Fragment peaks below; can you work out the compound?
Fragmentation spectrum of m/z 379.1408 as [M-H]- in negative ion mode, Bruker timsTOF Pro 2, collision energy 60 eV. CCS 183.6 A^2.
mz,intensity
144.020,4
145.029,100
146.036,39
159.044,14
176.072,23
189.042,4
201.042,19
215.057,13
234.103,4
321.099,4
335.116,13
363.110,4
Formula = C20H20N4O4
Smiles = COc1ccc(C2CCCN2C(=O)c2cc3c(=O)[nH]cnc3cn2)cc1OC
